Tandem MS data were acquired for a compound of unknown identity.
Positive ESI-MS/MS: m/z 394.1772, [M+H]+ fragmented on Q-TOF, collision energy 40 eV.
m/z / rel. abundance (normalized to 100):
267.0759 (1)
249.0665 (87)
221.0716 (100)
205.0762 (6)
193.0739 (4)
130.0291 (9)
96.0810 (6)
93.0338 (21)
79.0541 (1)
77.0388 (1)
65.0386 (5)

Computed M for [M+H]+: 394.1772 - 1.0073 = 393.1699
Formula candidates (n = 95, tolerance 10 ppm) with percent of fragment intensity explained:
C19H24FN3O5 -0.2 ppm, 97%
C20H28NO5P -1.5 ppm, 100%
C21H28ClNO4 -1.9 ppm, 100%
C22H23N3O4 +2.7 ppm, 100%
C20H20FN7O -3.6 ppm, 100%
Rather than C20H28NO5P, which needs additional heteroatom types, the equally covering C22H23N3O4 is selected (+2.7 ppm, RDBE 13).
Annotated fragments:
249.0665 C15H9N2O2+, loss of C7H15NO2
221.0716 C14H9N2O+, loss of C8H15NO3
130.0291 C8H4NO+, loss of C14H20N2O3
96.0810 C6H10N+, loss of C16H14N2O4
93.0338 C6H5O+, loss of C16H19N3O3
Product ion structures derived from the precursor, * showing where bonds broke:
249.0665 *C(=O)c1nn(-c2ccccc2)c(=O)c2ccccc12
221.0716 *c1nn(-c2ccccc2)c(=O)c2ccccc12
Verdict: 4-[4-hydroxy-4-(methoxymethyl)piperidine-1-carbonyl]-2-phenyl-1,2-dihydrophthalazin-1-one, formula C22H23N3O4, SMILES COCC1(O)CCN(C(=O)c2nn(-c3ccccc3)c(=O)c3ccccc23)CC1.
